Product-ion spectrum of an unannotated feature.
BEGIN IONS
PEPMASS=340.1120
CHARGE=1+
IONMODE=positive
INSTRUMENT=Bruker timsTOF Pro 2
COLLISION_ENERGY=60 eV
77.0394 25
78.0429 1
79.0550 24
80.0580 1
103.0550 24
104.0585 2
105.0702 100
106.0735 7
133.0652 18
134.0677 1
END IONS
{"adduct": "[M+H]+", "neutral_mass": "339.1041", "fragments": "105.0702 C8H9+; 79.0550 C6H7+; 77.0394 C6H5+", "formula": "C18H17N3O2S", "rdbe": "12", "groups": "amide; methoxy; benzene ring", "name": "N-[3-(3-methoxyphenyl)-1,2,4-thiadiazol-5-yl]-2,5-dimethylbenzamide", "smiles": "COc1cccc(-c2nsc(NC(=O)c3cc(C)ccc3C)n2)c1"}
